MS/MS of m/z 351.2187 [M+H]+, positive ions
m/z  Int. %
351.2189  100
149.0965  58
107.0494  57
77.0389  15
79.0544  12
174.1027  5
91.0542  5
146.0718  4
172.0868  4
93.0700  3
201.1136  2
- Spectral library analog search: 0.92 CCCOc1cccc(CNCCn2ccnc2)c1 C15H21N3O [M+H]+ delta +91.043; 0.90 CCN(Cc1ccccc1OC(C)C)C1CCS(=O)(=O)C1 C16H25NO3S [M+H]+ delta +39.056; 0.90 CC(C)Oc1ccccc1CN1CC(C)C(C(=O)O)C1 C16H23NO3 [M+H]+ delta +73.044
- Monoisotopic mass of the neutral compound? 350.2107
- Molecular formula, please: C21H26N4O
- Assigned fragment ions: 174.1027 C10H12N3+, 172.0868 C10H10N3+, 149.0965 C10H13O+, 146.0718 C8H8N3+, 107.0494 C7H7O+, 91.0542 C7H7+, 79.0544 C6H7+, 77.0389 C6H5+
- Product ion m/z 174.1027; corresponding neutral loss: C11H15NO
- how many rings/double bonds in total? 11
- Putative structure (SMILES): CCCOc1cccc(CN2CCCC(c3nnc4ccccn34)C2)c1
- Instrument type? Bruker timsTOF Pro 2
- Which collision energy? stepped 20/40/60 eV
- Collision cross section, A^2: 190.2
